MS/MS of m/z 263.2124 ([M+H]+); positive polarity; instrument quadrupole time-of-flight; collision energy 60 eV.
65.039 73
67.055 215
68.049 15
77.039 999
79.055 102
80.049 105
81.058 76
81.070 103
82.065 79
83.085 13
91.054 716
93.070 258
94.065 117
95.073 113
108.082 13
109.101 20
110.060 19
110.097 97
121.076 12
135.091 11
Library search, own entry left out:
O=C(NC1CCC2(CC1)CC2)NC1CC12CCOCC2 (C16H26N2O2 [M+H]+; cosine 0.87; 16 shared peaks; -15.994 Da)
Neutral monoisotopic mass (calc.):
262.2045
Determine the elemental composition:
C16H26N2O
Degrees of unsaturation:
5
Structural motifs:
amide, primary amine
Give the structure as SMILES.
NC1(C(=O)NC2CC3CCCCC32)CC2(CCC2)C1
